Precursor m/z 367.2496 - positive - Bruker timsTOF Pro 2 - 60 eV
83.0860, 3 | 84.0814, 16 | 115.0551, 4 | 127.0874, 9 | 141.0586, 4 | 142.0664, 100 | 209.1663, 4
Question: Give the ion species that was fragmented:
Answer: [M+H]+
Question: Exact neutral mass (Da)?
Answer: 366.2420
Question: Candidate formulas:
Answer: C19H39FOS2 (-0.9 ppm), C22H30N4O (+1.0 ppm), C21H34O5 (+4.6 ppm), C14H31FN6O4 (+8.9 ppm); 27 CHNOPSFCl formulas within 10 ppm
Question: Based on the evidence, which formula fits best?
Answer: C22H30N4O
Question: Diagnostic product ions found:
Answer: 84.0814 = tetrahydropyridinium (piperidine type)
Question: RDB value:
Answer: 10
Question: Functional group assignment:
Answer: tertiary amine; urea; benzene ring; pyridine; piperidine
Question: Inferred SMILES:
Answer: O=C(NCc1cccc2cccnc12)NC1CCN(C2CCCCC2)CC1
